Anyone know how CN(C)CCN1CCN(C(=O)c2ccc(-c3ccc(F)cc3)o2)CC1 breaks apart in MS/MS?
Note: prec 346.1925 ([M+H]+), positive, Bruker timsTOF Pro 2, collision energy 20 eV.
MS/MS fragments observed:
346.193 80 C19H25FN3O2+
301.135 100 C17H18FN2O2+
258.093 3 C15H13FNO2+
189.035 7 C11H6FO2+
72.081 7 C4H10N+
